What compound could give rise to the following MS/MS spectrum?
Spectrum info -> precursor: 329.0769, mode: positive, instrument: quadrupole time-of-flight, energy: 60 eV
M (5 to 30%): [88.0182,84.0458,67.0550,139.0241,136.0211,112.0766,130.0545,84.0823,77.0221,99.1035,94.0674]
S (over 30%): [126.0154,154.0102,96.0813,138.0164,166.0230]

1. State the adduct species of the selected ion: [M+H]+
2. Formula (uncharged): C14H14F2N2O3S
3. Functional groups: nitrile; sulfonamide; benzene ring; morpholine; aryl fluoride
4. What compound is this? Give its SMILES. N#Cc1cc(F)c(S(=O)(=O)N2CCOC(C3CC3)C2)c(F)c1
